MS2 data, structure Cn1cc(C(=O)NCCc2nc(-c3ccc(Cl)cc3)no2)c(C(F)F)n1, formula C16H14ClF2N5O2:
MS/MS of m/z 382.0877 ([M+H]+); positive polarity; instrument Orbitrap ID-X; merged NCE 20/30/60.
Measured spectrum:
strong (>30%): 159.036
medium (5-30%): 55.018 136.051 139.030 156.057 165.021 176.063 188.063 207.032 230.074
weak (<5%): 342.075 362.081
